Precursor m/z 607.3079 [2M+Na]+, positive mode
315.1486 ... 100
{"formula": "C16H21FN2O2", "precursor_ion": "C32H42F2N4NaO4+", "instrument": "Bruker timsTOF Pro 2", "collision_energy": "20 eV", "ccs": "235.4"}
